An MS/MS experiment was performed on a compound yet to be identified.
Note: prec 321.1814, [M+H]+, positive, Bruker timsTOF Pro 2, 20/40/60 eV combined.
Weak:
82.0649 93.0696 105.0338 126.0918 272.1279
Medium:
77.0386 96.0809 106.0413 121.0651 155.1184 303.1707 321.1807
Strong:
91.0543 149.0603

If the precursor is [M+H]+, then M = 321.1814 - 1.0073 = 320.1741 Da.
Within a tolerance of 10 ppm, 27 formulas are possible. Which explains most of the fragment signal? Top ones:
C10H24N8O2S -0.5 ppm, 59%
C17H24N2O4 +1.6 ppm, 99%
C13H20N8O2 +10.0 ppm, 93%
Going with C17H24N2O4 here - most fragments fit it, +1.6 ppm off, RDBE 7.
Explaining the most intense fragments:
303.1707 C17H23N2O3+, loss of water (H2O)
155.1184 C8H15N2O+, loss of C9H10O3
149.0603 C9H9O2+, loss of C8H16N2O2
121.0651 C8H9O+, loss of C9H16N2O3
106.0413 C7H6O+, loss of C10H19N2O3
105.0338 C7H5O+, loss of C10H20N2O3; benzoyl
96.0809 C6H10N+, loss of C11H15NO4
91.0543 C7H7+, loss of C10H18N2O4
77.0386 C6H5+, loss of C11H20N2O4; phenyl
The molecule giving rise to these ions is c1c(C(=O)N2CCCC(O)(CC(=O)NC)C2)ccc(C)c1OC (C17H24N2O4).
Some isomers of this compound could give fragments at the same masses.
